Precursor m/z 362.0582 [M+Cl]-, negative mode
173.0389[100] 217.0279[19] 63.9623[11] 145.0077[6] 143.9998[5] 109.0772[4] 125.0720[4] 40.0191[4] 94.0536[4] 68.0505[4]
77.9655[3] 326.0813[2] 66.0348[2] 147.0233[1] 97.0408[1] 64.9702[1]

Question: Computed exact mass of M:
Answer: 327.0889
Question: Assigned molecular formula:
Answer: C13H17N3O5S
Question: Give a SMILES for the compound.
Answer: CCN1C=C(C(=O)OCc2c(C)noc2C)C(C)=NS1(=O)=O
Question: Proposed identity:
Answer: (3,5-DIMETHYL-4-ISOXAZOLYL)METHYL 2-ETHYL-5-METHYL-2H-1,2,6-THIADIAZINE-4-CARBOXYLATE 1,1-DIOXIDE
Question: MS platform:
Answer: Orbitrap ID-X, MSn scans merged into one pseudo-MS2
Question: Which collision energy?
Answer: stepped or merged NCE 15/20/40/60
